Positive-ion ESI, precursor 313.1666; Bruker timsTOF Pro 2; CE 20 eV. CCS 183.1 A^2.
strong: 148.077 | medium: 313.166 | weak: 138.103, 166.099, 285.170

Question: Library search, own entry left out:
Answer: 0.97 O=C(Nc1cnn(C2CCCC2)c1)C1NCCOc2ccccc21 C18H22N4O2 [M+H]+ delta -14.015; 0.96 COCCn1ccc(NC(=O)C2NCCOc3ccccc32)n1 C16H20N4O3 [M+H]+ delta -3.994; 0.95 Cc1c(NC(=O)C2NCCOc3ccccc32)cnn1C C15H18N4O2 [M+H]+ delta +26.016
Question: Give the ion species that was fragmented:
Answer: [M+H]+
Question: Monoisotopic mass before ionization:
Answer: 312.1586
Question: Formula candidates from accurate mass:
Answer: C10H20N10S (0.0 ppm), C17H20N4O2 (+2.2 ppm), C9H24N6O4S (+4.3 ppm); 31 CHNOPSFCl formulas within 10 ppm
Question: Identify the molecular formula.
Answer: C17H20N4O2
Question: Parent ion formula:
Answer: C17H21N4O2+
Question: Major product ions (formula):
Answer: 148.077 C9H10NO+
Question: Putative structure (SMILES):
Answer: O1CCNC(C(=O)Nc2cnn(C3CCC3)c2)c2ccccc21
